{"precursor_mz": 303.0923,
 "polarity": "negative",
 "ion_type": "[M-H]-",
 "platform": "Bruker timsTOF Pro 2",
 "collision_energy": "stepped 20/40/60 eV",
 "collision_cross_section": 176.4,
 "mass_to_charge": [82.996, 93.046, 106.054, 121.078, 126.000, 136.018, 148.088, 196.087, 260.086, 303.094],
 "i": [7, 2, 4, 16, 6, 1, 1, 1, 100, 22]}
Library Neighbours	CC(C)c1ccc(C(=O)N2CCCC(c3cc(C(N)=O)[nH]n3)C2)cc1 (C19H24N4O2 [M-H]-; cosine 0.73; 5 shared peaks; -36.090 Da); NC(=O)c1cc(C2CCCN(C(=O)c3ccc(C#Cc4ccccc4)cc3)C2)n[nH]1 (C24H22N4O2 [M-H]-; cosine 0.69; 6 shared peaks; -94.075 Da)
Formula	C14H16N4O2S
Fragments	260.086 C13H14N3OS-, 121.078 C7H9N2-, 106.054 C6H6N2-, 82.996 C4H3S-
Smiles	NC(=O)c1ccc(C(=O)N2CCC(c3ncc[nH]3)CC2)s1
